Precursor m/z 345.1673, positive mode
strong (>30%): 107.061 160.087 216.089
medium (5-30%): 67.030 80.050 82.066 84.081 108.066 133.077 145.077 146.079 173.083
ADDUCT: [M+H]+
CANDIDATE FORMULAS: C16H20N6O3 (+1.0 ppm), C12H24F3N4O2P (+3.3 ppm), C18H29ClO2S (+6.8 ppm), C14H19F3N6O (+8.1 ppm), C21H28S2 (-9.4 ppm); 58 CHNOPSFCl formulas within 10 ppm
FORMULA: C16H20N6O3
PRECURSOR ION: C16H21N6O3+
RDBE: 10
SMILES: Cc1cc(C)nc(-n2nccc2NC(=O)N2CCC(C)(C(=O)O)C2)n1
INSTRUMENT: Bruker timsTOF Pro 2
COLLISION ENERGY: 60 eV
CCS: 180.8
